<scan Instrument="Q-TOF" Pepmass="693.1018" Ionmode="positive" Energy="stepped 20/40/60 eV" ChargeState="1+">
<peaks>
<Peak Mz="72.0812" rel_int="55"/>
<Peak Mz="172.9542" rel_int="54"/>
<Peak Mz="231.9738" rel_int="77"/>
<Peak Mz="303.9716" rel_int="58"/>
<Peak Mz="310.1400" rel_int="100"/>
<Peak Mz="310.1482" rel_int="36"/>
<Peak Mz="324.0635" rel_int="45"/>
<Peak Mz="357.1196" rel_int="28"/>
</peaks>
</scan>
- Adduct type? [2M+H]+
- What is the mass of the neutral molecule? 346.0487
- Elemental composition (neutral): C14H16Cl2N2O4
- Translate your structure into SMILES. CC(C)C(NC(=O)CNC(=O)c1ccc(Cl)c(Cl)c1)C(=O)O
